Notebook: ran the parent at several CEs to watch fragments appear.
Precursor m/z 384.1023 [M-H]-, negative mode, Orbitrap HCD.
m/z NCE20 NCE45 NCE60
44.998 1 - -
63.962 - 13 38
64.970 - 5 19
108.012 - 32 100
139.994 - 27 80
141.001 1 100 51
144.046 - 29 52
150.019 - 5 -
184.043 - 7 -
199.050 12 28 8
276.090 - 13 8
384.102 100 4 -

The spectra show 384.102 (C19H18N3O4S-) as the strongest signal at low energy, with 108.012 (C2H6NO2S-) taking its place at high energy.
1. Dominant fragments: 276.090 C17H12N2O2-; 199.050 C11H7N2O2-; 144.046 C9H6NO-; 141.001 C6H5O2S-; 139.994 C6H4O2S-; 108.012 C2H6NO2S-; 64.970 HO2S-; 63.962 O2S-
2. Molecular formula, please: C19H19N3O4S
3. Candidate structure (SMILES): S(=O)(=O)(c1ccc(C(=O)NCc2ccnc(-c3ccco3)c2)cc1)N(C)C
